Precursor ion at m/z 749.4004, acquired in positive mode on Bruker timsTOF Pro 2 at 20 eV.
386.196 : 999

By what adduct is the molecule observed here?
[2M+Na]+
Monoisotopic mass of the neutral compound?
363.2059
Which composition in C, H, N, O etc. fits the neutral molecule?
C21H25N5O
Q: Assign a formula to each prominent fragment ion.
386.196 C21H25N5NaO+
